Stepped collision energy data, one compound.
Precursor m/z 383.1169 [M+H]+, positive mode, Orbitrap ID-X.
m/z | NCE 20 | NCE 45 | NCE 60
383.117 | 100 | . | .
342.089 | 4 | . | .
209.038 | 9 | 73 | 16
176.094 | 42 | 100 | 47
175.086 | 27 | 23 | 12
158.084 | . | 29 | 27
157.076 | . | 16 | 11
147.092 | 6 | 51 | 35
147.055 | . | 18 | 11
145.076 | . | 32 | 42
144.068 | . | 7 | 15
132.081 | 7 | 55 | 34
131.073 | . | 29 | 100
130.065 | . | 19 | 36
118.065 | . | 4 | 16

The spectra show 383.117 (C19H19N4O3S+) as the strongest signal at low energy, with 131.073 (C9H9N+) taking its place at high energy.
formula: C19H18N4O3S
smiles: O=C1CCCc2cc(NS(=O)(=O)c3cnn(-c4ccccc4)c3)ccc2N1
